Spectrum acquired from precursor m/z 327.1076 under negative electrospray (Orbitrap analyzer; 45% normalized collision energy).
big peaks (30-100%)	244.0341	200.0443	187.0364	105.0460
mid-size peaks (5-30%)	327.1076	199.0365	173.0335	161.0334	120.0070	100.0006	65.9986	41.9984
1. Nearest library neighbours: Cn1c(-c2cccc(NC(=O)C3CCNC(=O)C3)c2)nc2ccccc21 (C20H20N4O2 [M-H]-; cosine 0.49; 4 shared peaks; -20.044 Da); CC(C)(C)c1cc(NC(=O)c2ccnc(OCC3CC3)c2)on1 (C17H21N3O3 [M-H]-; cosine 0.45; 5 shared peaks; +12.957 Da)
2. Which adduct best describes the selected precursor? [M-H]-
3. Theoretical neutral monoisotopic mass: 328.1147
4. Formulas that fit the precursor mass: C14H15F3N4O2 (+0.5 ppm), C11H17ClN8O2 (-4.3 ppm), C13H19F3O6 (+4.6 ppm); 31 CHNOPSFCl formulas within 5 ppm
5. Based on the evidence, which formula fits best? C14H15F3N4O2
6. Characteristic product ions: 41.9984 = cyanate
7. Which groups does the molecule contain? amide, pyrimidine, trifluoromethyl
8. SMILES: Cc1nc(C(=O)Nc2cc(C(C)(C)C)no2)cc(C(F)(F)F)n1
